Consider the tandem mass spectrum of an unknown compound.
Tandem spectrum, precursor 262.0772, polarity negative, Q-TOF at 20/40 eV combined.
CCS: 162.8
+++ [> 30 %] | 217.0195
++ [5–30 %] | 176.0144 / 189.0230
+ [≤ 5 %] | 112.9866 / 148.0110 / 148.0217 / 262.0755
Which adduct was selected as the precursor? [M-H]-
Formula: C11H13N5OS
Structure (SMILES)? CN(C)C(=O)CSc1n[nH]c(-c2ccccn2)n1
Annotated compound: N,N-dimethyl-2-{[5-(pyridin-2-yl)-1H-1,2,4-triazol-3-yl]sulfanyl}acetamide
